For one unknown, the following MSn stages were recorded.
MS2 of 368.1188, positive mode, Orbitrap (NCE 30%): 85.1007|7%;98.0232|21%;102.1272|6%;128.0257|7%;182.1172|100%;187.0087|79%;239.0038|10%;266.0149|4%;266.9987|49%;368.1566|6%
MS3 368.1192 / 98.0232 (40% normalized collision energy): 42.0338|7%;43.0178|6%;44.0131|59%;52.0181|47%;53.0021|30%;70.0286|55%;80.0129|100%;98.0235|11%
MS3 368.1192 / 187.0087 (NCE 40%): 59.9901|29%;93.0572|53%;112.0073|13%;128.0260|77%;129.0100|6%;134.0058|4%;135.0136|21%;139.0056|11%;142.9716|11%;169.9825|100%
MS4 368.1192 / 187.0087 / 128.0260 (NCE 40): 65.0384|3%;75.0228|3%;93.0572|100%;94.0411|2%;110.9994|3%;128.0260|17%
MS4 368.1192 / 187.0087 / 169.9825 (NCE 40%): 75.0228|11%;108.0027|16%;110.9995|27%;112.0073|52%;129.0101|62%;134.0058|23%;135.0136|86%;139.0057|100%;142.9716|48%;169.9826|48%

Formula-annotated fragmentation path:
C17H23ClN3O2S+, minus C13H19ClN2S gives C4H4NO2+
C17H23ClN3O2S+, minus C10H15NO2 gives C7H8ClN2S+, minus CHNS gives C6H7ClN+
C17H23ClN3O2S+, minus C10H15NO2 gives C7H8ClN2S+, minus H3N gives C7H5ClNS+
Adduct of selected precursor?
[M+H]+
Neutral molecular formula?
C17H22ClN3O2S
Proposed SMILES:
CCCCCCNC(=O)CC1SC(Nc2ccc(Cl)cc2)=NC1=O
